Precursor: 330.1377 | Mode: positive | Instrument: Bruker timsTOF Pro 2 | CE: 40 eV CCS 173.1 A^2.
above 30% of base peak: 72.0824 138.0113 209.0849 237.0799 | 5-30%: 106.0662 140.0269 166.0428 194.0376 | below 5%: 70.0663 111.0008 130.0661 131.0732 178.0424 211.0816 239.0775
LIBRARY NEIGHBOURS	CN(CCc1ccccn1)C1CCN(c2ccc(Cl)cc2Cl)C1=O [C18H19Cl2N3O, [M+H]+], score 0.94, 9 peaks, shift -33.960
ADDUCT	[M+H]+
CANDIDATE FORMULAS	C15H23NO5S (+2.2 ppm), C18H20ClN3O (+2.8 ppm), C15H20FNO6 (+9.0 ppm), C12H19N5O6 (-9.4 ppm), C8H15F4N9O (-9.6 ppm); 44 CHNOPSFCl formulas within 10 ppm
FORMULA	C18H20ClN3O
DIAGNOSTIC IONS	70.0663 = pyrrolinium (proline/pyrrolidine immonium)
SMILES	Clc1ccccc1N1CCC(N(C)CCc2ccncc2)C1=O
